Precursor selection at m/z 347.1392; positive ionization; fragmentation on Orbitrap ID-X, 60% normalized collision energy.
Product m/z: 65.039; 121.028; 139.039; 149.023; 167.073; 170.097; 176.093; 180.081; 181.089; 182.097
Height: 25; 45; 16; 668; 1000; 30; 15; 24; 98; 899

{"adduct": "[M+H]+", "neutral_mass": "346.1317", "fragments": "182.097 C13H12N+, 181.089 C13H11N+, 167.073 C12H9N+, 149.023 C8H5O3+, 121.028 C7H5O2+", "formula": "C21H18N2O3", "rdbe": "14", "groups": "amide; benzene ring; pyridine", "smiles": "n1cccc(CNC(=O)c2ccc3c(c2)OCO3)c1-c1cccc(C)c1", "name": "N-{[2-(3-METHYLPHENYL)PYRIDIN-3-YL]METHYL}-2H-1,3-BENZODIOXOLE-5-CARBOXAMIDE"}
